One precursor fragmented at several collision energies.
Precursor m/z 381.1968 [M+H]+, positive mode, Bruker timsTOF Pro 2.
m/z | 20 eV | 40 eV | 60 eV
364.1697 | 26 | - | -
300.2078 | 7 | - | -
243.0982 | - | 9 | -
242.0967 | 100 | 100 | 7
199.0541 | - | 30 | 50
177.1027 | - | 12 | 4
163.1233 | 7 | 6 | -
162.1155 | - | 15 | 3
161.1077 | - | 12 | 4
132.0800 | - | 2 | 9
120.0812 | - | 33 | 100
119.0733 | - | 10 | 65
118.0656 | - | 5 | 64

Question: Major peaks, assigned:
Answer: 364.1697 C18H26N3O3S+; 177.1027 C10H13N2O+; 162.1155 C10H14N2+; 161.1077 C10H13N2+; 120.0812 C8H10N+; 119.0733 C8H9N+; 118.0656 C8H8N+
Question: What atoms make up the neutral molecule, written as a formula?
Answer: C18H28N4O3S
Question: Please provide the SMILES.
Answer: CC1(C)CCCC1NC(=O)N1CCN(c2ccc(S(N)(=O)=O)cc2)CC1
